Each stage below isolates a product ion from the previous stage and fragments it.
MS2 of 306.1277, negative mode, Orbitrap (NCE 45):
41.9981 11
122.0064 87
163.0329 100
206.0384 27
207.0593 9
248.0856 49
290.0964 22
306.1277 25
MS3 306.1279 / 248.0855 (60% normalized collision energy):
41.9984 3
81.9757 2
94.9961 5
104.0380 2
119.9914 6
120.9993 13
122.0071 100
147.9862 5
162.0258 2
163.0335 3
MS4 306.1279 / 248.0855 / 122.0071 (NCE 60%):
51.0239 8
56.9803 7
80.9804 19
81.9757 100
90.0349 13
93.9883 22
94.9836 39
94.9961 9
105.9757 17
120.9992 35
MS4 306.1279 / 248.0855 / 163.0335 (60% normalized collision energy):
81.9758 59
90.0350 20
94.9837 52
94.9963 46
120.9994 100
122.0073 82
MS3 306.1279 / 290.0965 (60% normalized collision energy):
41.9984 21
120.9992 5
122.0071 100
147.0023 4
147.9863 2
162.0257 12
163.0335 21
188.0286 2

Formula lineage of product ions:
C15H20N3O2S-, minus C3H6O gives C12H14N3OS-, minus C4H7NO gives C8H7N2S-
C15H20N3O2S-, minus CH4 gives C14H16N3O2S-
ADDUCT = [M-H]-
FORMULA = C15H21N3O2S
SMILES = Cc1nc(-c2c[nH]c(C(=O)NC(C)(C)C(C)(C)O)c2)cs1
